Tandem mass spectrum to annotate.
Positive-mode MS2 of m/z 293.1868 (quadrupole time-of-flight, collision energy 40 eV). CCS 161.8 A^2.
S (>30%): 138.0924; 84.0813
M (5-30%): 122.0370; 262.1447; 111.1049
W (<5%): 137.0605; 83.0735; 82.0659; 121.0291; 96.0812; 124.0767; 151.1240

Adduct [M+H]+ -> M = 293.1868 - 1.0073 = 292.1795 Da
10 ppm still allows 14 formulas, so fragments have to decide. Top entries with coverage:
C9H24N8OS +0.5 ppm, 83%
C16H24N2O3 +2.8 ppm, 100%
C10H25N6O2P +6.4 ppm, 97%
C9H21FN8O2 +8.1 ppm, 90%
C11H22F2N6O -9.6 ppm, 83%
Consensus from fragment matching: C16H24N2O3 (+2.8 ppm error, RDBE 6).
Main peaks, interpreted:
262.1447 C15H20NO3+, loss of methylamine (CH5N)
138.0924 C8H12NO+, loss of C8H13NO2
137.0605 C8H9O2+, loss of C8H16N2O
122.0370 C7H6O2+, loss of C9H19N2O
111.1049 C7H13N+, loss of C9H12NO3
84.0813 C5H10N+, loss of C11H15NO3
Suggested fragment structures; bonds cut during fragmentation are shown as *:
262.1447 *CC1CCCN1C(=O)CCOc1ccccc1OC
138.0924 *CCC(=O)N1CCCC1C*
137.0605 *COc1ccccc1OC
122.0370 *Oc1ccccc1OC
In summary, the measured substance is CNCC1CCCN1C(=O)CCOc1ccccc1OC, of composition C16H24N2O3.
